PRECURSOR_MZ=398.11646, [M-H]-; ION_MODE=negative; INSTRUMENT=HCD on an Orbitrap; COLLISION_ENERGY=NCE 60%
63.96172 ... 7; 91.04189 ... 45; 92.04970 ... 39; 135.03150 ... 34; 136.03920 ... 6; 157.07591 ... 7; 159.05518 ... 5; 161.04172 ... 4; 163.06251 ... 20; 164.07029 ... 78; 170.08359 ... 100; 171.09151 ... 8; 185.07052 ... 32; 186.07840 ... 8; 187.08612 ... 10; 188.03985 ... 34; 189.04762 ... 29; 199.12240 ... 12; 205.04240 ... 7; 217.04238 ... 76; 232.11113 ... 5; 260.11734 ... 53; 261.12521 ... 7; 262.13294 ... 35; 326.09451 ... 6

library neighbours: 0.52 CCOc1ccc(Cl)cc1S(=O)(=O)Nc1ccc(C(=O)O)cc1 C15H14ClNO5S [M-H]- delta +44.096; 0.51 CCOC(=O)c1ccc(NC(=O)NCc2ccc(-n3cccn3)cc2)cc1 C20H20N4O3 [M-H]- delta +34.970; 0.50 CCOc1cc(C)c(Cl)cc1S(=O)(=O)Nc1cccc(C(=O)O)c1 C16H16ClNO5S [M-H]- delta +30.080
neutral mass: 399.1253
candidate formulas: C24H13N7 (+1.2 ppm), C21H14FN7O (-1.6 ppm), C17H31Cl2NOS2 (+3.3 ppm), C20H21N3O4S (-3.9 ppm), C18H15F2N7O2 (-4.5 ppm); 73 CHNOPSFCl formulas within 5 ppm
formula: C20H21N3O4S
fragments: 189.04762 C10H9N2S-; 171.09151 C11H11N2-; 164.07029 C9H10NO2-; 163.06251 C9H9NO2-; 157.07591 C10H9N2-; 135.03150 C7H5NO2-; 92.04970 C6H6N-; 91.04189 C6H5N-
rdbe: 12
smiles: CCOC(=O)c1cccc(NS(=O)(=O)c2cc(-c3cc(C)[nH]n3)ccc2C)c1
name: ETHYL 3-[2-METHYL-5-(3-METHYL-1H-PYRAZOL-5-YL)BENZENESULFONAMIDO]BENZOATE
